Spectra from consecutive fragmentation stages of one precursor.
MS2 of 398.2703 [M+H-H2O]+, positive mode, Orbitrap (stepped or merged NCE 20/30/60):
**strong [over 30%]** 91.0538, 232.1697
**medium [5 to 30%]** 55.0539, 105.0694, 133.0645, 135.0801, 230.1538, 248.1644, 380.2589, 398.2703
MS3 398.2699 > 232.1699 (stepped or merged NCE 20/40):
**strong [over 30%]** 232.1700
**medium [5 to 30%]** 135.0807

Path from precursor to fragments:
C25H36NO3+ -(C10H14O2)-> C15H22NO+
formula	C25H37NO4
smiles	OCc1cc(C(O)CNCCCCCCOCCCCc2ccccc2)ccc1O
name	salmeterol
